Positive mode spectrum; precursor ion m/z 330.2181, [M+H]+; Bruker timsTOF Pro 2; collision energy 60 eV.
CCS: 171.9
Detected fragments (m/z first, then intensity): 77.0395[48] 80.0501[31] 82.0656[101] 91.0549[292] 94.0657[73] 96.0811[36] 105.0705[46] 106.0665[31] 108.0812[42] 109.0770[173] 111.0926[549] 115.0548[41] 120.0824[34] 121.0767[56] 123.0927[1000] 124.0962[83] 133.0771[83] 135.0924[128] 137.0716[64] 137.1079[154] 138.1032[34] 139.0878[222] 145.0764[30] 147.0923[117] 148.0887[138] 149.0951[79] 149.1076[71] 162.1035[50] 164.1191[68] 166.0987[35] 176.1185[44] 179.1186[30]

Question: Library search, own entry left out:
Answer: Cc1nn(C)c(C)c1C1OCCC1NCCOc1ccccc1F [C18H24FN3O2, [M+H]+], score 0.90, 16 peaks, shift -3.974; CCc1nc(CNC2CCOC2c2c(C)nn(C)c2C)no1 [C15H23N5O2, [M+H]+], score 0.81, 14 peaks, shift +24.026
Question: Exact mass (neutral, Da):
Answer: 329.2103
Question: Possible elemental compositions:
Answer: C19H27N3O2 (+1.5 ppm), C17H32NO3P (-3.5 ppm), C14H25F2N7 (-9.5 ppm); 19 CHNOPSFCl formulas within 10 ppm
Question: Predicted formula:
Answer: C19H27N3O2
Question: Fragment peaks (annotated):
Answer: 139.0878 C7H11N2O+, 123.0927 C7H11N2+, 111.0926 C6H11N2+, 109.0770 C6H9N2+, 91.0549 C7H7+
Question: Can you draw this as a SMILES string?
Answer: Cc1cccc(OCCNC2CCOC2c2c(C)nn(C)c2C)c1
Question: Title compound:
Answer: (2R,3S)-N-[2-(3-methylphenoxy)ethyl]-2-(1,3,5-trimethyl-1H-pyrazol-4-yl)oxolan-3-amine
